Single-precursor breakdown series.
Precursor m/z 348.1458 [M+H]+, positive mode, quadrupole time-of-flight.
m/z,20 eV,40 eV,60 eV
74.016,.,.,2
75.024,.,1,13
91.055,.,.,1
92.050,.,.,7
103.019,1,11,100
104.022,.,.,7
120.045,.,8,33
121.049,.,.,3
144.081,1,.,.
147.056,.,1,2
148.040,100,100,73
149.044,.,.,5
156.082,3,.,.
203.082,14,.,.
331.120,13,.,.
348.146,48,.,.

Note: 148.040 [C8H6NO2+] is the top peak at low CE, replaced by 103.019 [C7H3O+] once the energy is high.
formula: C19H17N5O2
smiles: NC(=O)c1ccc(C(=O)N2CC(n3cc(-c4ccccc4)nn3)C2)cc1
